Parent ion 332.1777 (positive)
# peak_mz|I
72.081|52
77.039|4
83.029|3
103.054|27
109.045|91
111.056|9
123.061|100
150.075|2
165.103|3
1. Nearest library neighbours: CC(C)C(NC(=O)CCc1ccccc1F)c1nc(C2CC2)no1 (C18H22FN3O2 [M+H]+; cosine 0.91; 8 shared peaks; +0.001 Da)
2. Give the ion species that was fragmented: [M+H]+
3. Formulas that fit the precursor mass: C9H24F2N7O2P (+2.1 ppm), C18H22FN3O2 (+2.5 ppm), C15H26ClF4N (+4.3 ppm), C23H22FN (-9.7 ppm), C17H30ClNOS (-9.8 ppm); 38 CHNOPSFCl formulas within 10 ppm
4. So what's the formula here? C18H22FN3O2
5. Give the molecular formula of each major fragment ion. 123.061 C8H8F+; 109.045 C7H6F+; 72.081 C4H10N+
6. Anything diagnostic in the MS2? 109.045 = fluorobenzyl, 77.039 = phenyl
7. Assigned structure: o1nc(C2CC2)nc1C(NC(=O)CCc1ccc(F)cc1)C(C)C
8. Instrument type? Bruker timsTOF Pro 2
9. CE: 40 eV
10. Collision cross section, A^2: 174.2
